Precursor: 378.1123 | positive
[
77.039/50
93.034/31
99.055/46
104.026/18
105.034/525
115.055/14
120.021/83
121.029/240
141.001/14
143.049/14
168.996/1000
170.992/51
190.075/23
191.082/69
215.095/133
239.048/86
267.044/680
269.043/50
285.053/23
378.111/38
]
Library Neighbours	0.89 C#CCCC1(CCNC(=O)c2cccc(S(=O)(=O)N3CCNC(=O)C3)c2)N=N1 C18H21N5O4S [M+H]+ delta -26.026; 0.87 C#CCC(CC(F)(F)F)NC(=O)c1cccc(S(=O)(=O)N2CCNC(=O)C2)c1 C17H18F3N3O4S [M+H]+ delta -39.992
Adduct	[M+H]+
Neutral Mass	377.1045
Candidate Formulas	C14H21Cl2F4N3 (+0.4 ppm), C17H17ClFN5O2 (-1.2 ppm), C17H19N3O5S (+1.3 ppm), C14H20ClF4NO4 (+8.8 ppm), C14H15N7O6 (-8.9 ppm); 122 CHNOPSFCl formulas within 10 ppm
Formula	C17H19N3O5S
Smiles	C#CC1COCCN1C(=O)c1cccc(S(=O)(=O)N2CCNC(=O)C2)c1
Instrument	Bruker timsTOF Pro 2
Collision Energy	40 eV
Ccs	182.2
